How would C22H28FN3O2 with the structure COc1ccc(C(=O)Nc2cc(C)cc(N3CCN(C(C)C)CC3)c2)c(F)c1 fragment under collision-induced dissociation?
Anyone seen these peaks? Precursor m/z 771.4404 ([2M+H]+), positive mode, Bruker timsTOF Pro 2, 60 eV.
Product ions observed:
86.098:2[C5H12N+] 301.133:6 344.177:38[C19H23FN3O2+] 386.224:100[C22H29FN3O2+]
Ion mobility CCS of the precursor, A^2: 287.2
